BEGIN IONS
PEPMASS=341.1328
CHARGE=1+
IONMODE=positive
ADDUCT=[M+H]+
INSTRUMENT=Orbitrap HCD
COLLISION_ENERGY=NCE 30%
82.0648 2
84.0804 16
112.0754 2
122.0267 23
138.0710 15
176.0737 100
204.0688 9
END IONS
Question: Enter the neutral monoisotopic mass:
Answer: 340.1257
Question: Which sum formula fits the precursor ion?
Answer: C16H22FN2O3S+
Question: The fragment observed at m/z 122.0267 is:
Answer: C3H8NO2S+
Question: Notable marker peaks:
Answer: 84.0804 = tetrahydropyridinium (piperidine type)
Question: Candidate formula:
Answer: C16H21FN2O3S
Question: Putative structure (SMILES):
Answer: CCS(=O)(=O)N1CCC(C(=O)N2CCc3cc(F)ccc32)CC1
